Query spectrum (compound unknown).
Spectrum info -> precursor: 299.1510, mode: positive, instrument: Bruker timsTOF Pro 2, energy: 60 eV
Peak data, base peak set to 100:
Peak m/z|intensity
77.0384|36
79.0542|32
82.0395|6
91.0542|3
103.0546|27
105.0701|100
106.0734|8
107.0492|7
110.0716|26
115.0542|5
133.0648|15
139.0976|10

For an [M+H]+ ion, the uncharged species has mass 299.1510 - 1.0073 = 298.1437 Da.
Elemental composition C16H18N4O2 (+2.5 ppm, RDBE 10), picked from 29 formulas within 10 ppm.
Can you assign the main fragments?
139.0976 C6H11N4+, loss of C10H8O2
133.0648 C9H9O+, loss of C7H10N4O
110.0716 C5H8N3+, loss of C11H11NO2
107.0492 C7H7O+, loss of C9H12N4O
105.0701 C8H9+, loss of C8H10N4O2
103.0546 C8H7+, loss of C8H12N4O2
82.0395 C3H4N3+, loss of C13H15NO2
79.0542 C6H7+, loss of C10H12N4O2
77.0384 C6H5+, loss of C10H14N4O2; phenyl
Structural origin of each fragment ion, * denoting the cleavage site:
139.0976 *N1CCC(c2nnc[nH]2)C1
133.0648 *C1CCc2ccccc2O1
107.0492 *Cc1ccccc1O*
105.0701 *CCc1ccccc1*
Match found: C16H18N4O2 / O=C(C1CCc2ccccc2O1)N1CCC(c2nnc[nH]2)C1
